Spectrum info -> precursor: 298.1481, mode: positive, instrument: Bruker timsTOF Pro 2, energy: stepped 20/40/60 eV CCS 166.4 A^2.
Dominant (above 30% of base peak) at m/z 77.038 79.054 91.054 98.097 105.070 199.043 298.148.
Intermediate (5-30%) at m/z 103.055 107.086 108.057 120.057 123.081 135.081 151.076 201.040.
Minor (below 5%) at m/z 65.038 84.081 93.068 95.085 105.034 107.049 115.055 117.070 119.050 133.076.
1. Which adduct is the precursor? [M+H]+
2. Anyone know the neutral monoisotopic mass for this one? 297.1399
3. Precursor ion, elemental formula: C15H24NO3S+
4. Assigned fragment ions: 199.043 C9H11O3S+; 107.086 C8H11+; 105.070 C8H9+; 103.055 C8H7+; 98.097 C6H12N+; 91.054 C7H7+; 79.054 C6H7+; 77.038 C6H5+
5. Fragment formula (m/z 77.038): C6H5+
6. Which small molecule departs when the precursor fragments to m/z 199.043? C6H13N
7. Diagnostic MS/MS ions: 77.038 = phenyl
8. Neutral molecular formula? C15H23NO3S
9. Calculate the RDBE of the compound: 5
10. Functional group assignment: methoxy; sulfonamide; benzene ring; piperidine
11. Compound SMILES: COc1cc(C)c(C)cc1S(=O)(=O)N1CCC(C)CC1
